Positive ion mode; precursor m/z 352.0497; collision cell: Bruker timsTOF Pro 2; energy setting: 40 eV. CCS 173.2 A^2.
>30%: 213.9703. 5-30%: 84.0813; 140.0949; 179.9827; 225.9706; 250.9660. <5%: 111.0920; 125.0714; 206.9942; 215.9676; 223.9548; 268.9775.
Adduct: [M+H]+
Candidate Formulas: C13H13ClF3N3OS (+1.2 ppm), C13H11Cl2N7O (+6.3 ppm), C11H7ClFN9O2 (+8.3 ppm); 116 CHNOPSFCl formulas within 10 ppm
Formula: C13H13ClF3N3OS
Smiles: CC(C)(C)c1nc(CSc2ncc(C(F)(F)F)cc2Cl)no1
Name: 2-{[(5-tert-butyl-1,2,4-oxadiazol-3-yl)methyl]sulfanyl}-3-chloro-5-(trifluoromethyl)pyridine
